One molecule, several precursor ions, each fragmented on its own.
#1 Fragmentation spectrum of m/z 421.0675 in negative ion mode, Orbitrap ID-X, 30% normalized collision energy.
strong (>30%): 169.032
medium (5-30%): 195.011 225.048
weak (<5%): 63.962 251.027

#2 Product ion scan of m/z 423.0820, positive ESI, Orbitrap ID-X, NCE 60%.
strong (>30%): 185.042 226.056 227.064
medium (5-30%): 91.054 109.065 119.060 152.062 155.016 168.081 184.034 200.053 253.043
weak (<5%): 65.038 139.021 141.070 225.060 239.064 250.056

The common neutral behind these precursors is 422.0748 from 421.0675 as [M-H]-; 422.0747 from 423.0820 as [M+H]+.
1. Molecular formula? C22H18N2O3S2
2. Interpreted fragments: from the [M-H]- precursor, 63.962 O2S-
3. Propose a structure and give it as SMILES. Cc1ccc(S(=O)(=O)CC(=O)Nc2nc(-c3ccc4ccccc4c3)cs2)cc1
